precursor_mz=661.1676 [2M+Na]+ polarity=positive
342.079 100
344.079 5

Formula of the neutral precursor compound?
C16H15ClFN3O
Which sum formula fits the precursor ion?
C32H30Cl2F2N6NaO2+
Instrument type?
Bruker timsTOF Pro 2
Which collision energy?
stepped 20/40/60 eV
CCS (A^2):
253.7
